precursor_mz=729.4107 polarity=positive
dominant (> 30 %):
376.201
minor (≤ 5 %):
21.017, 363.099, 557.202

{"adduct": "[2M+Na]+", "formula": "C21H27N3O2", "instrument": "Bruker timsTOF Pro 2", "collision_energy": "40 eV", "ccs": "257.7"}
